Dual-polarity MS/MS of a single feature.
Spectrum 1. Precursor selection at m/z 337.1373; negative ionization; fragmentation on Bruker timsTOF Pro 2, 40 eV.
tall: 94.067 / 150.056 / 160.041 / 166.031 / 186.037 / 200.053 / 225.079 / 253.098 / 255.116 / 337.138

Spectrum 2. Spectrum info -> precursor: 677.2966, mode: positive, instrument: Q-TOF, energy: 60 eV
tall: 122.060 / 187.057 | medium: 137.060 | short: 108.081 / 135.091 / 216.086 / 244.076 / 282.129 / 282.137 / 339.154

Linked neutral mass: 338.1446 from 337.1373 as [M-H]-, 338.1447 from 677.2966 as [2M+H]+
Formula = C17H20F2N2O3
Fragments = from the [2M+H]+ precursor, 187.057 C9H9F2O2+, 137.060 C8H9O2+, 122.060 C7H8NO+
Smiles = COc1cc(CN(C)C(=O)c2[nH]c(C)cc2C)ccc1OC(F)F
